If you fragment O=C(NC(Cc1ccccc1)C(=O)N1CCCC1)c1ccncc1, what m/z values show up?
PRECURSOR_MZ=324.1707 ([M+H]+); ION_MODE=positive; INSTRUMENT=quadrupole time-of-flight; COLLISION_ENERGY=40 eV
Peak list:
small at m/z 106.029 [C6H4NO+] 119.074 [C8H9N+].
medium at m/z 79.043 [C5H5N+] 170.097 [C12H12N+].
large at m/z 197.108 [C13H13N2+] 225.103 [C14H13N2O+].
Ion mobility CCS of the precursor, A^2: 186.7
